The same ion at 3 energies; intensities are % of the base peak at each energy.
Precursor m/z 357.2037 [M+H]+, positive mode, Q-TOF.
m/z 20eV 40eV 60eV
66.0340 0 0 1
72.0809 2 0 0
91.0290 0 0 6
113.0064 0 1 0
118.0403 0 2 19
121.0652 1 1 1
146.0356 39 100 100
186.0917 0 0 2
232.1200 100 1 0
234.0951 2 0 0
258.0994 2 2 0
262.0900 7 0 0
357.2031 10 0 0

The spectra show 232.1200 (C11H14N5O+) as the strongest signal at low energy, with 146.0356 (C7H4N3O+) taking its place at high energy.
Question: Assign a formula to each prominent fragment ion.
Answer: 232.1200 C11H14N5O+, 146.0356 C7H4N3O+, 118.0403 C6H4N3+
Question: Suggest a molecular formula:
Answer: C18H24N6O2
Question: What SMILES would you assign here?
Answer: O=C(NC1CCCCC1)N1CCN(C(=O)c2cnn3cccnc23)CC1
